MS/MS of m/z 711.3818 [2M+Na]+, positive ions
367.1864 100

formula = C17H24N6O2
fragments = 367.1864 C17H24N6NaO2+
instrument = Bruker timsTOF Pro 2
collision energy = 20/40/60 eV combined
ccs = 261.6
